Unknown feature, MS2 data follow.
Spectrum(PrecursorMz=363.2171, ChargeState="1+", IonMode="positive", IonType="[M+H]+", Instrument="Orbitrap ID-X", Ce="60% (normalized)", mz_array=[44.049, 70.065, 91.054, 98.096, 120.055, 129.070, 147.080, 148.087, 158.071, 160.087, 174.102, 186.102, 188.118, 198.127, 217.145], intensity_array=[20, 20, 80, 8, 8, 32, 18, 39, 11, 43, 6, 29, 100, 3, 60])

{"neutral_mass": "362.2107", "precursor_ion": "C22H27N4O+", "fragments": "217.145 C12H17N4+, 188.118 C11H14N3+, 91.054 C7H7+", "diagnostic_ions": "91.054 = benzyl/tropylium, 70.065 = pyrrolinium (proline/pyrrolidine immonium)", "formula": "C22H26N4O", "rdbe": "12", "groups": "amide; benzene ring; pyridine; pyrrolidine; imidazole", "smiles": "CCn1c(C2CCN(C(=O)CCCc3ccccc3)C2)nc2cccnc21", "name": "1-(3-{3-ETHYL-3H-IMIDAZO[4,5-B]PYRIDIN-2-YL}PYRROLIDIN-1-YL)-4-PHENYLBUTAN-1-ONE"}
